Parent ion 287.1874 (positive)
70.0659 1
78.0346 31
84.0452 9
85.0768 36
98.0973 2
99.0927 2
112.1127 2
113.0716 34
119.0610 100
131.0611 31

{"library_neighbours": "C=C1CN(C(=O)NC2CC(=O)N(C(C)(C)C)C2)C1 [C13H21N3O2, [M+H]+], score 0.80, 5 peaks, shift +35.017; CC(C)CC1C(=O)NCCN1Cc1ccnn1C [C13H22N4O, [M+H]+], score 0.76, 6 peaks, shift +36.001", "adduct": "[M+H]+", "neutral_mass": "286.1794", "candidate_formulas": "C16H22N4O (+2.7 ppm), C10H24F2N4O3 (-5.3 ppm), C15H26O5 (+7.3 ppm), C9H19FN10 (+8.1 ppm); 11 CHNOPSFCl formulas within 10 ppm", "formula": "C16H22N4O", "precursor_ion": "C16H23N4O+", "fragments": "131.0611 C8H7N2+, 119.0610 C7H7N2+, 113.0716 C5H9N2O+, 85.0768 C4H9N2+, 78.0346 C5H4N+", "groups": "lactam, tertiary amine, pyridine, piperazine, imidazole", "smiles": "CC(C)CC1C(=O)NCCN1Cc1cnc2ccccn12", "instrument": "Bruker timsTOF Pro 2", "collision_energy": "60 eV", "ccs": "169.7"}
